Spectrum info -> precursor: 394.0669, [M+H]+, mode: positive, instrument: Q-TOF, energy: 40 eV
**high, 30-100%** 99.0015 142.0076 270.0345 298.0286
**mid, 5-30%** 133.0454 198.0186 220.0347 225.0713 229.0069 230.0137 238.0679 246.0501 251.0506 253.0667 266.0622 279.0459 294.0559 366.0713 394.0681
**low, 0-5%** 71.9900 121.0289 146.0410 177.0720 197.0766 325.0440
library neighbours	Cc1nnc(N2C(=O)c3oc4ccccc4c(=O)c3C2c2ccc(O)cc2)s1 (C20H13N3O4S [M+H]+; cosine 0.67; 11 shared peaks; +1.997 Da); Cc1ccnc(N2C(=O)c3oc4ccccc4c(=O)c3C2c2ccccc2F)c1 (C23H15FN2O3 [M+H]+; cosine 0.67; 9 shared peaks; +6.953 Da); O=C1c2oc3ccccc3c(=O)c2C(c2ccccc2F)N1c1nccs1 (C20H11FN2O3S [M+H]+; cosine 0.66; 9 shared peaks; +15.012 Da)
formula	C20H12FN3O3S
precursor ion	C20H13FN3O3S+
fragments	366.0713 C19H13FN3O2S+, 298.0286 C14H8N3O3S+, 294.0559 C17H9FNO3+, 279.0459 C17H8FO3+, 266.0622 C16H9FNO2+, 253.0667 C16H10FO2+, 251.0506 C16H8FO2+, 99.0015 C3H3N2S+
neutral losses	CO (carbon monoxide) to 366.0713
smiles	Cc1nnc(N2C(=O)c3oc4ccccc4c(=O)c3C2c2ccc(F)cc2)s1
